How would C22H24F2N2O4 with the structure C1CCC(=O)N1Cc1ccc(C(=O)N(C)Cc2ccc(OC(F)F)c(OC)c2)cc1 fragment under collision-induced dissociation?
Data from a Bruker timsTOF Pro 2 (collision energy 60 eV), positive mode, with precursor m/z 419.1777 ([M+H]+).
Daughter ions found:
major [over 30%]: 137.060 [C8H9O2+]
moderate [5 to 30%]: 122.037 [C7H6O2+], 91.055 [C7H7+]
minor [up to 5%]: 94.041 [C6H6O+], 187.056
